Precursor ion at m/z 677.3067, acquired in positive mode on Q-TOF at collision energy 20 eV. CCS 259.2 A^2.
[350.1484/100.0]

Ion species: [2M+Na]+. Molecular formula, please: C18H21N3O3. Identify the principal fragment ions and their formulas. 350.1484 C18H21N3NaO3+.
